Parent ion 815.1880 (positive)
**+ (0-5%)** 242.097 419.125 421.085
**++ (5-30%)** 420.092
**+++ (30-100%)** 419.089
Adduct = [2M+Na]+
Formula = C20H17ClN4O3
Smiles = Cc1onc(-c2ccccn2)c1C(=O)NC1CCN(c2ccc(Cl)cc2)C1=O
Instrument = Bruker timsTOF Pro 2
Collision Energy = 60 eV
Ccs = 270.2
